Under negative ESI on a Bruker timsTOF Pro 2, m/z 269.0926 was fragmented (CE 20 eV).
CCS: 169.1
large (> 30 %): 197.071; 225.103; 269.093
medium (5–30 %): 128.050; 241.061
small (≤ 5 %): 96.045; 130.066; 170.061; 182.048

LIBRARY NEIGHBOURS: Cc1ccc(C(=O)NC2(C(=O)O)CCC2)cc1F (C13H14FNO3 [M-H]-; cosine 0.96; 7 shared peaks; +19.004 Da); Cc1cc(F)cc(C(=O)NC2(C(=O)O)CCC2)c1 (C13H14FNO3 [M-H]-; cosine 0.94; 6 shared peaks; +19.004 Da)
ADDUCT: [M-H]-
CANDIDATE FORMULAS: C7H18N4O5S (+0.3 ppm), C15H14N2O3 (-2.1 ppm), C8H19FN4OS2 (+5.3 ppm), C14H19ClO3 (-8.9 ppm); 28 CHNOPSFCl formulas within 10 ppm
FORMULA: C15H14N2O3
PRECURSOR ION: C15H13N2O3-
FRAGMENTS: 225.103 C14H13N2O-; 197.071 C12H9N2O-; 128.050 C9H6N-
NEUTRAL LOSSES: CO2 (carbon dioxide) to 225.103
GROUPS: carboxylic acid, amide, benzene ring, pyridine
SMILES: O=C(NC1(C(=O)O)CCC1)c1ccc2ncccc2c1
